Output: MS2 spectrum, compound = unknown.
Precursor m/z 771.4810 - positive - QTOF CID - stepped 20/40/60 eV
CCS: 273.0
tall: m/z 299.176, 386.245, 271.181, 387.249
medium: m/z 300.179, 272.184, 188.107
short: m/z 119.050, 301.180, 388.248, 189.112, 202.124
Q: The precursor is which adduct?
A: [2M+H]+
Q: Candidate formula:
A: C22H31N3O3
Q: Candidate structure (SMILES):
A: C1CN(C(=O)C2CCCCN2C(=O)c2cccc(CN3CCCC3)c2)CCO1
